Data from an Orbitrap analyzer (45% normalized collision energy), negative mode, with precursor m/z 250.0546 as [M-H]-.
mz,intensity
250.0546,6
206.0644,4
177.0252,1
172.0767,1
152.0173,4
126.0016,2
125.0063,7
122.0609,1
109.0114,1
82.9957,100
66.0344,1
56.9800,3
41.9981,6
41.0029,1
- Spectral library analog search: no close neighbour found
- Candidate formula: C12H13NO3S
- Annotate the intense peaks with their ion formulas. 152.0173 C7H6NOS-, 82.9957 C4H3S-, 41.9981 CNO-
- Proposed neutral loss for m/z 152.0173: C5H6O2
- Telltale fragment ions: 41.9981 = cyanate
- Connectivity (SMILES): O=C(O)C1CC2CCC1N2C(=O)c1ccsc1
